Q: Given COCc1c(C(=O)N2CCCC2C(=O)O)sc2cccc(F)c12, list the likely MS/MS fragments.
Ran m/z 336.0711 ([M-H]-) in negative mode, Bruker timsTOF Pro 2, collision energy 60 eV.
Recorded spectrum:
S [over 30%]: 119.0299; 142.9957 [C9H3S-]; 151.0028 [C8H4FS-]; 154.0328; 163.0024 [C9H4FS-]; 164.0101 [C9H5FS-]; 165.0176 [C9H6FS-]; 190.9976 [C10H4FOS-]; 218.0079 [C11H5FNOS-]. M [5 to 30%]: 127.0029; 133.0441; 157.0113 [C10H5S-]; 170.0058; 177.0199; 182.0285; 187.0066; 198.0032; 210.0353; 212.0186; 213.0385.
CCS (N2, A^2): 176.7
